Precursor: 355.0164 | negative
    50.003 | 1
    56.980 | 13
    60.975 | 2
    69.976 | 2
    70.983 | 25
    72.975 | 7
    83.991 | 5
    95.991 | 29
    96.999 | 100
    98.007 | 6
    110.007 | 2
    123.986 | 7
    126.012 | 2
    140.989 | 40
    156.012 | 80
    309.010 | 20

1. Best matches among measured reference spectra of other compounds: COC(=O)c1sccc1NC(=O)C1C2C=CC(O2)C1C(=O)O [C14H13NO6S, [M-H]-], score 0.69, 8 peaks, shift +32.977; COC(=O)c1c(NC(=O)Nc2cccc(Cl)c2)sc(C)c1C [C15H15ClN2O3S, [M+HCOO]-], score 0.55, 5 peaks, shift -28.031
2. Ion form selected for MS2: [M+HCOO]-
3. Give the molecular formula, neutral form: C13H11ClN2O3S
4. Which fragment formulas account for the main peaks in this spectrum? 309.010 C13H10ClN2O3S-, 156.012 C6H6NO2S-, 123.986 C5H2NOS-, 98.007 C4H4NS-, 96.999 C4H3NS-, 95.991 C4H2NS-
5. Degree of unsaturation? 9
6. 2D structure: COC(=O)c1sccc1NC(=O)Nc1ccc(Cl)cc1
7. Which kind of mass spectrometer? Orbitrap ID-X, MSn scans merged into one pseudo-MS2
8. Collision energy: stepped or merged NCE 15/20/40/60
